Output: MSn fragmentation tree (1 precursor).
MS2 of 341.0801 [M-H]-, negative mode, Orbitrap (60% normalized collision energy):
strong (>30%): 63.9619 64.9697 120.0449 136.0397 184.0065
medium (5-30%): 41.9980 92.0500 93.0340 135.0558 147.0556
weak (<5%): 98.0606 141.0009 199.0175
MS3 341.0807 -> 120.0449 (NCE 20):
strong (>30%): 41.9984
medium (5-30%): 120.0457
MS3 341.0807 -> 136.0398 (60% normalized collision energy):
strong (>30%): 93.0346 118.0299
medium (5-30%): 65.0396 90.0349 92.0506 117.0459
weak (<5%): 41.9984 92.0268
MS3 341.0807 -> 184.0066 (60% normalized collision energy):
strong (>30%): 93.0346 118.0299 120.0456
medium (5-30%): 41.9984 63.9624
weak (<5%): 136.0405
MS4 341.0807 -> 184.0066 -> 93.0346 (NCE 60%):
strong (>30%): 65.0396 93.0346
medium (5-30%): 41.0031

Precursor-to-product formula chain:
C14H17N2O6S- -(C7H11NO5S)-> C7H6NO-
C14H17N2O6S- -(C7H11NO3)-> C7H6NO3S- -(CHNO2S)-> C6H5O-
formula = C14H18N2O6S
smiles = COC1(C(=O)O)CCN(S(=O)(=O)c2ccc(C(N)=O)cc2)CC1
